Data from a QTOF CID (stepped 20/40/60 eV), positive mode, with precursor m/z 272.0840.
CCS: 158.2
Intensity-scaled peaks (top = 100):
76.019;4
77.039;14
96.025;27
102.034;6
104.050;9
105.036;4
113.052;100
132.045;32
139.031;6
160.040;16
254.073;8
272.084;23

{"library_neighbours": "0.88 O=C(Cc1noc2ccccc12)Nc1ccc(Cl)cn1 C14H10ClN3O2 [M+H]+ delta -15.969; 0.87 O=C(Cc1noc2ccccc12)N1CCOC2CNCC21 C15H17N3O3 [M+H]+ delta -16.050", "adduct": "[M+H]+", "candidate_formulas": "C13H15ClFNO2 (-3.0 ppm), C14H10FN3O2 (+3.8 ppm), C9H11ClFN7 (+6.9 ppm); 26 CHNOPSFCl formulas within 10 ppm", "formula": "C14H10FN3O2", "diagnostic_ions": "77.039 = phenyl", "smiles": "O=C(Cc1noc2ccccc12)Nc1ccc(F)cn1", "name": "2-(1,2-benzoxazol-3-yl)-N-(5-fluoropyridin-2-yl)acetamide"}
